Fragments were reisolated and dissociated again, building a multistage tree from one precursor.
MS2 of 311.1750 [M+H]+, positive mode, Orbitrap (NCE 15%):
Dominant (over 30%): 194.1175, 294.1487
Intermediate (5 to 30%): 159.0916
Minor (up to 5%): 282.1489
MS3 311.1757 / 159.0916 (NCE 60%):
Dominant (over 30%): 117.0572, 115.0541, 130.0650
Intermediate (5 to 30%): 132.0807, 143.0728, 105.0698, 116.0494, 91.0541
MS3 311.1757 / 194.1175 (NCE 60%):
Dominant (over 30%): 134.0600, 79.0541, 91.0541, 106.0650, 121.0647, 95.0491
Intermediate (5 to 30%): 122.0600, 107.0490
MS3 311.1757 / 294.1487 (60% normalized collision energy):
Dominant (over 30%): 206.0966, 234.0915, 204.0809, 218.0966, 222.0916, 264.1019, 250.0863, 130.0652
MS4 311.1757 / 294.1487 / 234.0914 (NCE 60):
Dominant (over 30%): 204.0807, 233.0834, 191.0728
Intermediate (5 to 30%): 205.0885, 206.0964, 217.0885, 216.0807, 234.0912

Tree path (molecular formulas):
C19H23N2O2+, minus C9H12O2 gives C10H11N2+
C19H23N2O2+, minus C8H7N gives C11H16NO2+
C19H23N2O2+, minus H3N gives C19H20NO2+, minus C3H8O gives C16H12NO+
Q: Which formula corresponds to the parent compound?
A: C19H22N2O2
Q: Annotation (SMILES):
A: CCOc1ccc(C(CN)c2c[nH]c3ccccc23)cc1OC
